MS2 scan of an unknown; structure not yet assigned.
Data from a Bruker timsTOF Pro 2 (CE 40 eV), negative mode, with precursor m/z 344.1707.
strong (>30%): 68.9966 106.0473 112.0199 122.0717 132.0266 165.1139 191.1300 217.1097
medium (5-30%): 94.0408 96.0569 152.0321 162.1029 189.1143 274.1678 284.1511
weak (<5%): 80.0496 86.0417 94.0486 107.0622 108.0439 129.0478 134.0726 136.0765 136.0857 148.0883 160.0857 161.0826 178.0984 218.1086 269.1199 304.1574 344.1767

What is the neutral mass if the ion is [M-H]-? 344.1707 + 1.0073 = 345.1780 Da.
10 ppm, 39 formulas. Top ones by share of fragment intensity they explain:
C15H22F3N5O +1.0 ppm, 97%
C18H21F2N5 +4.3 ppm, 68%
C17H23N5O3 -6.1 ppm, 68%
C13H24FN7OS +9.5 ppm, 71%
Flag: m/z 68.9966 has no C13H24FN7OS-derived formula; C15H22F3N5O gives CF3-.
C15H22F3N5O accounts for the largest share of fragment intensity and is selected (+1.0 ppm, RDBE 6).
Explained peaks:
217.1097 C11H13N4O-, loss of C4H8F3N
191.1300 C10H15N4-, loss of C5H6F3NO
165.1139 C8H13N4-, loss of C7H8F3NO
132.0266 C5H4F2NO-, loss of C10H17FN4
122.0717 C6H8N3-, loss of C9H13F3N2O
112.0199 C5H3FNO-, loss of C10H18F2N4
106.0473 C4H6F2N-, loss of C11H15FN4O
96.0569 C4H6N3-, loss of C11H15F3N2O
68.9966 CF3-, loss of C14H21N5O
Everything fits CCC(NC(=O)N1CCCC(c2nnc3n2CCC3)C1)C(F)(F)F, a C15H22F3N5O molecule.
